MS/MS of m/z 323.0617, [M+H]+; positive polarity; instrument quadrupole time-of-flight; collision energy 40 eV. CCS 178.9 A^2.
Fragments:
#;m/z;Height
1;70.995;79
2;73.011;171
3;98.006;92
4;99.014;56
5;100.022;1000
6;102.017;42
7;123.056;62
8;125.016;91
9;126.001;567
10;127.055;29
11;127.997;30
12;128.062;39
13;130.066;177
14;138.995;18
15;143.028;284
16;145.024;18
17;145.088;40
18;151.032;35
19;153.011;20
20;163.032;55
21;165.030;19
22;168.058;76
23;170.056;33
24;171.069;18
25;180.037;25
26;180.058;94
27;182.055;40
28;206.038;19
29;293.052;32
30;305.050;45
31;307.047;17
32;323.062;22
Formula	C15H15ClN2O2S
Smiles	Cc1ncsc1C(=O)NC1CCOC1c1ccc(Cl)cc1
